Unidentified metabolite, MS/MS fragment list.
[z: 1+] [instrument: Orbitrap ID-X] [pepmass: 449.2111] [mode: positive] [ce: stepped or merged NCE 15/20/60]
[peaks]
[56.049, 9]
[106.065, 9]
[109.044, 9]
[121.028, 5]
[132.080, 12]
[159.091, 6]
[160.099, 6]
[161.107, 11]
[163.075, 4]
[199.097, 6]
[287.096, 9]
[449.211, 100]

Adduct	[M+H]+
Neutral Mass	448.2045
Precursor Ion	C24H29N6OS+
Fragments	161.107 C10H13N2+; 132.080 C9H10N+; 56.049 C3H6N+
Formula	C24H28N6OS
Groups	amide; aniline nitrogen; thioether; benzene ring; pyridine; piperazine; imidazole
Smiles	n1ccn(CC(=O)N2CCN(c3ccccc3)CC2)c1-c1ccnc(N2CCSCC2)c1
Name	1-(4-PHENYLPIPERAZIN-1-YL)-2-{2-[2-(THIOMORPHOLIN-4-YL)PYRIDIN-4-YL]-1H-IMIDAZOL-1-YL}ETHAN-1-ONE
